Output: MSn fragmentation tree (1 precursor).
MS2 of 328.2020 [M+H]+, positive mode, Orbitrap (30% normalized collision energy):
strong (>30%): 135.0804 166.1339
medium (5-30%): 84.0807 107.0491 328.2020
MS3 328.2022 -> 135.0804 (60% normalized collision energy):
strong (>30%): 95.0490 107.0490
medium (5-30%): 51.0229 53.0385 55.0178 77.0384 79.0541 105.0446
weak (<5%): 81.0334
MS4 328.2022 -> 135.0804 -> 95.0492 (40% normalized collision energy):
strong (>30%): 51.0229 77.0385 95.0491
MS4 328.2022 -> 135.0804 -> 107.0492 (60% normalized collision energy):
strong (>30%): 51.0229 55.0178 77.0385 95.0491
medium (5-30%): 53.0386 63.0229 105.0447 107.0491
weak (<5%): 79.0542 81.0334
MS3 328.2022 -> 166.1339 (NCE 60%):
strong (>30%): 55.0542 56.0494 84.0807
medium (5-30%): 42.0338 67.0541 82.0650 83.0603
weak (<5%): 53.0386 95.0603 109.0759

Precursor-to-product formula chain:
C19H26N3O2+ -(C10H15N3O)-> C9H11O+ -(C3H4)-> C6H7O+
C19H26N3O2+ -(C10H15N3O)-> C9H11O+ -(C2H4)-> C7H7O+
C19H26N3O2+ -(C10H10O2)-> C9H16N3+
Anyone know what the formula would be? C19H25N3O2. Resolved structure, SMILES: CCOc1ccc(CC(=O)N2CCC(c3ccnn3C)CC2)cc1.
